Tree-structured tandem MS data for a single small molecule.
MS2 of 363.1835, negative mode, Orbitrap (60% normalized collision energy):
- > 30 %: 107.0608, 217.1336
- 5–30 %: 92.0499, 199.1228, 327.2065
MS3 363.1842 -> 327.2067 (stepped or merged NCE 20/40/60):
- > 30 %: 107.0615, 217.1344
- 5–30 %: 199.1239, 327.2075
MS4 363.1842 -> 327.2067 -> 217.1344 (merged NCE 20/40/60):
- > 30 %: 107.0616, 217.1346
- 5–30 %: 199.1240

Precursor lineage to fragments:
C20H28ClN2O2- -(ClH)-> C20H27N2O2- -(C7H10O)-> C13H17N2O-
- Name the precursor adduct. [M+Cl]-
- What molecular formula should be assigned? C20H28N2O2
- Assigned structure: O=C(Nc1ccccc1NC(=O)C1CCCCC1)C1CCCCC1
